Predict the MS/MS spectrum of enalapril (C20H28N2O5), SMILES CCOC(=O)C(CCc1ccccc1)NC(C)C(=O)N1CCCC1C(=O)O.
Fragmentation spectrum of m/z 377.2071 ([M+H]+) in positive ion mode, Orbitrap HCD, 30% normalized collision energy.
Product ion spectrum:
44.0494 (25, C2H6N+), 117.0697 (53, C9H9+), 130.0860 (167, C6H12NO2+), 134.0962 (80, C9H12N+), 160.1119 (169, C11H14N+), 234.1484 (999, C14H20NO2+), 303.1699 (179, C17H23N2O3+)
